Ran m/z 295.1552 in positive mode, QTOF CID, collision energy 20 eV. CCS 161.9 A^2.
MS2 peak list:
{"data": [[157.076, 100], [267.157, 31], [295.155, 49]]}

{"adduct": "[M+H-H2O]+", "neutral_mass": "312.1586", "formula": "C17H20N4O2", "smiles": "O=C1CCCCC(C(=O)NCc2ccccc2-n2cccn2)N1"}
